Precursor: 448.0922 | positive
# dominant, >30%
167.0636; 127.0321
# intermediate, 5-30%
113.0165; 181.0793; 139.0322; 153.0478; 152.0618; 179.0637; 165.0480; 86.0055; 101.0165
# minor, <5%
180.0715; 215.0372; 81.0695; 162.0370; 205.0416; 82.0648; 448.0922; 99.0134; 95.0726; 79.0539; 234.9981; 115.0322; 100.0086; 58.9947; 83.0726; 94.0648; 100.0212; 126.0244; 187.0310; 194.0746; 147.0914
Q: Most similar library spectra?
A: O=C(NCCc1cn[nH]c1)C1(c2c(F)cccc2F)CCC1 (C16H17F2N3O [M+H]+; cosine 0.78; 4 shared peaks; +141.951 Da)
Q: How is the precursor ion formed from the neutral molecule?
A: [M+H]+
Q: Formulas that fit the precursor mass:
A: C21H22ClN3O2S2 (+1.6 ppm), C14H26Cl2F3NO5S (-2.6 ppm), C12H20Cl2F5N5O3 (-3.2 ppm), C22H14F5N3S (+4.6 ppm); 156 CHNOPSFCl formulas within 5 ppm
Q: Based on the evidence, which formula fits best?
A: C21H22ClN3O2S2
Q: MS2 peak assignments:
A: 167.0636 C8H11N2S+; 127.0321 C5H7N2S+; 113.0165 C4H5N2S+
Q: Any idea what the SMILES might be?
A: O=S(=O)(NCC1CCCN(c2nccs2)C1)c1cccc(-c2ccc(Cl)cc2)c1
Q: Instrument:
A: Orbitrap ID-X
Q: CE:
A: NCE 60%
